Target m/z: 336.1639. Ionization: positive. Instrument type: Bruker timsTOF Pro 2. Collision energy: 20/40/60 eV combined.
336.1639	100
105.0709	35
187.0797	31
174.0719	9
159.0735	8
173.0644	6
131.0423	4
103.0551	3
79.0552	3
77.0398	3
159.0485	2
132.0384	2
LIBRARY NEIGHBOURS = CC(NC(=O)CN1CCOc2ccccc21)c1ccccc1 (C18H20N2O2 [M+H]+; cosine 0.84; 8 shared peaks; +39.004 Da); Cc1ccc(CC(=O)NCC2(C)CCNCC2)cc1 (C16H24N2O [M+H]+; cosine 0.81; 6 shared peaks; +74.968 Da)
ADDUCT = [M+H]+
FORMULA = C16H19F2N5O
FRAGMENTS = 187.0797 C7H9F2N4+, 173.0644 C6H7F2N4+, 131.0423 C5H5F2N2+
SMILES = Cc1cccc(CNC(=O)CN2CCn3c(nnc3C(F)F)C2)c1
